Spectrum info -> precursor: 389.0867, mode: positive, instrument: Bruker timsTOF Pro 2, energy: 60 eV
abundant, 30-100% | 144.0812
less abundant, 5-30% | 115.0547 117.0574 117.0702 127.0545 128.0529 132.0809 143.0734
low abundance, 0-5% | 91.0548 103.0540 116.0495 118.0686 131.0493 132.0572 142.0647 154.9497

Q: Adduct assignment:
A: [M+H]+
Q: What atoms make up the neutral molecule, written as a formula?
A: C19H21BrN2O2
Q: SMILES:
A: OC(CNCCc1c[nH]c2ccccc12)COc1cccc(Br)c1
